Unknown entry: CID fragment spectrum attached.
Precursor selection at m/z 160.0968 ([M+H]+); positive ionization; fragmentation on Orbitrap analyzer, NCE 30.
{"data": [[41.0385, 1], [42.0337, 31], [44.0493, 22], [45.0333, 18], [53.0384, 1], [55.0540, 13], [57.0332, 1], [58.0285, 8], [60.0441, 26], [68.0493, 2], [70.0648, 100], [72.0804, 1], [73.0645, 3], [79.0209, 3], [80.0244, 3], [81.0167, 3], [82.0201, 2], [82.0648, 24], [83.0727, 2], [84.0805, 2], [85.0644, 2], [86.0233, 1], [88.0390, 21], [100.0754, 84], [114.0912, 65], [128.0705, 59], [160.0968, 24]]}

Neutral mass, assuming [M+H]+: 160.0968 - 1.0073 = 159.0895 Da.
Lone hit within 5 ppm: C7H13NO3; error -0.1 ppm; RDBE 2.
Explaining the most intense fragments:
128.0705 C6H10NO2+, loss of methanol (CH4O)
114.0912 C6H12NO+, loss of formic acid (or H2O + CO) (CH2O2)
100.0754 C5H10NO+, loss of acetic acid (C2H4O2)
88.0390 C3H6NO2+, loss of C4H8O
82.0648 C5H8N+, loss of C2H6O3
70.0648 C4H8N+, loss of C3H6O3
60.0441 C2H6NO+, loss of C5H8O2
44.0493 C2H6N+, loss of C5H8O3
42.0337 C2H4N+, loss of C5H10O3
Identified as COC1(C)CN(CC(=O)O)C1 (molecular formula C7H13NO3).
